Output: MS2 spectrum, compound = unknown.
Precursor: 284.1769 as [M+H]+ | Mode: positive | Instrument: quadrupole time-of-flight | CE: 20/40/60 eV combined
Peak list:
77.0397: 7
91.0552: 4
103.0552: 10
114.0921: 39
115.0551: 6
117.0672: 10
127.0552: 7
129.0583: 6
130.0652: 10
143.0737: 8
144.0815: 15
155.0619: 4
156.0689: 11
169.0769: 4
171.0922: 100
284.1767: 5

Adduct [M+H]+ -> M = 284.1769 - 1.0073 = 283.1696 Da
10 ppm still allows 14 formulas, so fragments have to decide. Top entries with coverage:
C17H21N3O +4.1 ppm, 96%
C7H19F2N9O +5.5 ppm, 82%
C10H18FN9 +9.5 ppm, 75%
Highest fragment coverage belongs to C17H21N3O, which deviates by +4.1 ppm and has RDBE 9.
Breaking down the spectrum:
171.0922 C11H11N2+, loss of C6H11NO
156.0689 C10H8N2+, loss of C7H14NO
144.0815 C10H10N+, loss of C7H12N2O
143.0737 C10H9N+, loss of C7H13N2O
130.0652 C9H8N+, loss of C8H14N2O
114.0921 C6H12NO+, loss of C11H10N2
103.0552 C8H7+, loss of C9H15N3O
Substructures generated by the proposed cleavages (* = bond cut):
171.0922 *C(C)c1cccc(-n2cccn2)c1
156.0689 *C(*)c1cccc(-n2cccn2)c1
114.0921 *NC(=O)CCC1CC1
103.0552 *c1cccc(C(*)C)c1
Formula C17H21N3O - structure CC(NC(=O)CCC1CC1)c1cccc(-n2cccn2)c1.
